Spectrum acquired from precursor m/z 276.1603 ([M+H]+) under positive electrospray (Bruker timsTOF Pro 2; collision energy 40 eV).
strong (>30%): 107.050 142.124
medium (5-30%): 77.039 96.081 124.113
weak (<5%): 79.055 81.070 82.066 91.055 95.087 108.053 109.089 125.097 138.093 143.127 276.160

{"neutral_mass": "275.1521", "precursor_ion": "C16H22NO3+", "fragments": "142.124 C8H16NO+, 124.113 C8H14N+, 107.050 C7H7O+, 96.081 C6H10N+, 95.087 C7H11+, 79.055 C6H7+, 77.039 C6H5+", "formula": "C16H21NO3", "rdbe": "7", "groups": "amide; phenol; benzene ring; pyrrolidine", "smiles": "O=C(Cc1cccc(O)c1)N1CCC2(CCCOC2)C1"}
